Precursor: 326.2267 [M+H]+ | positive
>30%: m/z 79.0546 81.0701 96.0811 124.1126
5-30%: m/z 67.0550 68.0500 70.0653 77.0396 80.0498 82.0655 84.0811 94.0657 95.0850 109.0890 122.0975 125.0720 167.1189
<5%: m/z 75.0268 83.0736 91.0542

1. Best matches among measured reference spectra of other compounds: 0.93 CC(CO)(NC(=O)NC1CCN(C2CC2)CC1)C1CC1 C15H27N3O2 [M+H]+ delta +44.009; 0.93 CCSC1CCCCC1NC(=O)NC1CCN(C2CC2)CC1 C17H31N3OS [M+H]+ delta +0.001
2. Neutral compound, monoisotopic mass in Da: 325.2188
3. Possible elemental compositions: C17H31N3OS (+2.0 ppm), C15H33FNO3P (+3.7 ppm), C10H28FN9S (+6.7 ppm), C18H32NO2P (+7.2 ppm), C14H27N7O2 (-9.8 ppm); 14 CHNOPSFCl formulas within 10 ppm
4. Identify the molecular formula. C17H31N3OS
5. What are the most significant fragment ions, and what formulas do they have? 124.1126 C8H14N+; 96.0811 C6H10N+; 81.0701 C6H9+
6. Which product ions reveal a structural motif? 84.0811 = tetrahydropyridinium (piperidine type)
7. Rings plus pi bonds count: 4
8. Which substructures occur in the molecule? tertiary amine; urea; thioether; piperidine
9. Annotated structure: C1CN(C2CC2)CCC1NC(=O)NC1CCCC(SCC)C1
10. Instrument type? Bruker timsTOF Pro 2
11. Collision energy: 60 eV
12. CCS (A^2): 184.4
